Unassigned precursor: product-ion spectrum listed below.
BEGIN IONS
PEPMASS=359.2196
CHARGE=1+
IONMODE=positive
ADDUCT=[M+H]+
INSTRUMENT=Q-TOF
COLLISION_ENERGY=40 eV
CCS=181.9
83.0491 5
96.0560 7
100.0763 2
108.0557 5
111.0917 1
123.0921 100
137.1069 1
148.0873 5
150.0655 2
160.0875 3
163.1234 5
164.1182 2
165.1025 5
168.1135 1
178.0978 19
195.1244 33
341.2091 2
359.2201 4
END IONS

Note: [M+H]+ assumed; M = 359.2196 - 1.0073 = 358.2123 Da.
41 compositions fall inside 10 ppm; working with C18H26N6O2 (+1.7 ppm; RDBE 9).
Fragment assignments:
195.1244 C9H15N4O+, loss of C9H12N2O
178.0978 C9H12N3O+, loss of C9H15N3O
165.1025 C9H13N2O+, loss of C9H14N4O
148.0873 C8H10N3+, loss of C10H17N3O2
123.0921 C7H11N2+, loss of C11H16N4O2
108.0557 C5H6N3+, loss of C13H21N3O2
96.0560 C4H6N3+, loss of C14H21N3O2
83.0491 C5H7O+, loss of C13H20N6O
What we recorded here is N-[(3S,4S)-3-[(pyrimidin-4-yl)amino]oxan-4-yl]-3-(1,3,5-trimethyl-1H-pyrazol-4-yl)propanamide, with formula C18H26N6O2 and SMILES Cc1nn(C)c(C)c1CCC(=O)NC1CCOCC1Nc1ccncn1.
